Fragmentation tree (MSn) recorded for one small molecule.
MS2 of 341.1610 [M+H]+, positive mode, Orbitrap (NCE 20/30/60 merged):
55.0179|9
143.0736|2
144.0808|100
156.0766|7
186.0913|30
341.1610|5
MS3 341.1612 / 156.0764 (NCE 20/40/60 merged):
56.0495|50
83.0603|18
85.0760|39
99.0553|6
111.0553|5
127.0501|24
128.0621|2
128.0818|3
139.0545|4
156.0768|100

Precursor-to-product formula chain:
C18H21N4O3+, minus C12H11NO gives C6H10N3O2+
FORMULA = C18H20N4O3
SMILES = [nH]1cc(CCC(=O)N2CCN3C(=O)NC(=O)C3C2)c2cc(C)ccc12
